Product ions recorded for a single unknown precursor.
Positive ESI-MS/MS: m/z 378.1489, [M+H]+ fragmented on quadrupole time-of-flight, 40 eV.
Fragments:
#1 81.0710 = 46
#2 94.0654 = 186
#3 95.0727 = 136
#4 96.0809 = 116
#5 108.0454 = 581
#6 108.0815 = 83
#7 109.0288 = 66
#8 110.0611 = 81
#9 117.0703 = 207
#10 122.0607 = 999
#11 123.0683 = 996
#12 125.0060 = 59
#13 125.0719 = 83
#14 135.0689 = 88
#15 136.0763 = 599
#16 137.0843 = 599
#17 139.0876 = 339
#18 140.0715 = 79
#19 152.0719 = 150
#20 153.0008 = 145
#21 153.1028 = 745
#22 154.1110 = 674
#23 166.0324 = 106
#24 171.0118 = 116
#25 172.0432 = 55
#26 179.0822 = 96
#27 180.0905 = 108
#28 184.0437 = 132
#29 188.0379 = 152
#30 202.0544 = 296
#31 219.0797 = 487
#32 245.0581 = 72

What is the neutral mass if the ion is [M+H]+? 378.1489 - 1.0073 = 377.1416 Da.
99 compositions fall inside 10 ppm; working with C18H23N3O4S (+1.8 ppm; RDBE 9).
Main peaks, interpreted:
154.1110 C8H14N2O+, loss of C10H10NO3S
153.1028 C8H13N2O+, loss of C10H11NO3S
137.0843 C8H11NO+, loss of C10H13N2O3S
136.0763 C8H10NO+, loss of C10H14N2O3S
123.0683 C7H9NO+, loss of C11H15N2O3S
122.0607 C7H8NO+, loss of C11H16N2O3S
108.0454 C6H6NO+, loss of C12H18N2O3S
We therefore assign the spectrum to CNC(=O)C1CCS(=O)(=O)C12CN(C(=O)NC1Cc3ccccc3C1)C2, a compound of formula C18H23N3O4S.
